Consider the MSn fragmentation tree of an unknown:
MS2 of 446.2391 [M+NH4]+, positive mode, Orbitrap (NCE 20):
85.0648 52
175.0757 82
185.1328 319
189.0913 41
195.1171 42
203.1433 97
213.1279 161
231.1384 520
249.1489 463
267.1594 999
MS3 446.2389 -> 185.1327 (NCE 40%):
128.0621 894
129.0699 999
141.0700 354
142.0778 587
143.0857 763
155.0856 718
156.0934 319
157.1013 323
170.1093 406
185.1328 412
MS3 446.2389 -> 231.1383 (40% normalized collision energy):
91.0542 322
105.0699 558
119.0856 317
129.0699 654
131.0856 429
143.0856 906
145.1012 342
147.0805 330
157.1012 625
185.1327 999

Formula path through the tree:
C21H36NO9+ -(C7H19NO9)-> C14H17+
C21H36NO9+ -(C6H17NO7)-> C15H19O2+
Q: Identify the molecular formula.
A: C21H32O9
Q: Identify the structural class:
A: Prenol lipids / Terpene lactones
Q: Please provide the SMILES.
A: O1C(=O)C(=C)C2C1CC(C)=C(C(C)CCCOC1OC(CO)C(O)C(O)C1O)C2O
